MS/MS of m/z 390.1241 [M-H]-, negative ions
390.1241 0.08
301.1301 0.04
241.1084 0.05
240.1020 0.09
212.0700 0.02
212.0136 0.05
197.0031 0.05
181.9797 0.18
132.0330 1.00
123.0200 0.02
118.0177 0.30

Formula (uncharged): C17H21N5O4S. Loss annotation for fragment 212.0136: C10H14N2O. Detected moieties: sulfonamide, pyridine, pyrazole. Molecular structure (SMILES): CCn1cc(C2OCCCC2NS(=O)(=O)c2cnc3onc(C)c3c2)cn1. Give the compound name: N-[(2R,3S)-2-(1-ethyl-1H-pyrazol-4-yl)oxan-3-yl]-3-methyl-[1,2]oxazolo[5,4-b]pyridine-5-sulfonamide. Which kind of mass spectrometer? Bruker timsTOF Pro 2. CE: 40 eV. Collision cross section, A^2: 187.6.
